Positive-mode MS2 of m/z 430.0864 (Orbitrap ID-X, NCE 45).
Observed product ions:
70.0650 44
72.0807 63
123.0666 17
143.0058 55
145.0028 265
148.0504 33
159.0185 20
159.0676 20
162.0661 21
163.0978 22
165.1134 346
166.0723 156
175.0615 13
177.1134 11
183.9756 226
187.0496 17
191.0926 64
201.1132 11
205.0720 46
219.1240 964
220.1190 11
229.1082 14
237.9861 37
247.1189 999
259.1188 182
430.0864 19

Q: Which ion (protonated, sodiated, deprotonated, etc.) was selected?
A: [M+H]+
Q: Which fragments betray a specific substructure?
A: 70.0650 = pyrrolinium (proline/pyrrolidine immonium)
Q: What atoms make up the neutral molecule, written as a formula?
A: C19H20BrN5O2
Q: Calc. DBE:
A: 12
Q: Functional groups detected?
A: amide; lactam; aniline nitrogen; benzene ring; pyrrolidine; pyrimidine; aryl bromide
Q: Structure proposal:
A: O=C(Nc1cncnc1N1CCCC1)C1CC(=O)N(c2cccc(Br)c2)C1
